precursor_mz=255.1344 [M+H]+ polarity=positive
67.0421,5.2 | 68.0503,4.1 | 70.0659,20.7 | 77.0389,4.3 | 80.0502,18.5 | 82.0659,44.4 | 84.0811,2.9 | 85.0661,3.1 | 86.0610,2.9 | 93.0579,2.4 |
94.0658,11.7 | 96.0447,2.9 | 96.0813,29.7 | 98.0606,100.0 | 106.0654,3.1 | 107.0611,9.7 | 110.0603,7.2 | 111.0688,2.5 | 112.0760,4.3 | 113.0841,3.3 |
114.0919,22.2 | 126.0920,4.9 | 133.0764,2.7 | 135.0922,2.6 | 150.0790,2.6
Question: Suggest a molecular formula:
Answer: C12H18N2O4
Question: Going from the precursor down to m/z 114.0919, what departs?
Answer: C6H7NO3
Question: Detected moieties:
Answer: carboxylic acid; methoxy; tertiary amine; pyrrolidine
Question: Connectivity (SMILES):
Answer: COCC1(C(=O)O)CCCN1Cc1cc(C)on1
Question: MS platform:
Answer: Bruker timsTOF Pro 2
Question: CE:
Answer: 60 eV
Question: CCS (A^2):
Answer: 155.1
